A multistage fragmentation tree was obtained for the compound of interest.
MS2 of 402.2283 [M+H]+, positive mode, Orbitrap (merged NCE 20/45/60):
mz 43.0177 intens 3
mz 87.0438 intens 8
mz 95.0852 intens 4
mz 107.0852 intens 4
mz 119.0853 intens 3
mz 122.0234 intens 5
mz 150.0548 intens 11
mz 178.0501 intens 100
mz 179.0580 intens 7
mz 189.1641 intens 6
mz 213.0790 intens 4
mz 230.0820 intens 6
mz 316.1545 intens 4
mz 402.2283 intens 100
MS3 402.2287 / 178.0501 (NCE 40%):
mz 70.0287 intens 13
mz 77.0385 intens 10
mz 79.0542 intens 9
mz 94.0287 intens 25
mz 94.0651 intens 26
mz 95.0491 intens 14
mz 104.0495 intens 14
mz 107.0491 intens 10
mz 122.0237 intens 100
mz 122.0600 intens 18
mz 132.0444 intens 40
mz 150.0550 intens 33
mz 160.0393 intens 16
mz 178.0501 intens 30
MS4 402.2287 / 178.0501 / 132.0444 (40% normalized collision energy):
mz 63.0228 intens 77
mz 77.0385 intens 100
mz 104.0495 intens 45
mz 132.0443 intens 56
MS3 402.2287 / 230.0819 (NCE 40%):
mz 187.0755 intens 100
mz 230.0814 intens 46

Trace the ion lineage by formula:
C23H32NO5+, minus C14H24O2 gives C9H8NO3+, minus CH2O2 gives C8H6NO+
C23H32NO5+, minus C10H20O2 gives C13H12NO3+
Elemental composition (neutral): C23H31NO5
Which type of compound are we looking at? Isoindoles and derivatives / Isoindolines
Give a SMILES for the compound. CC1CCC2C(C)(C)C(O)C(O)CC2(C)C12Cc1c(O)cc3c(c1O2)CNC3=O
Name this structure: Chartarlactam J
What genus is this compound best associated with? Stachybotrys
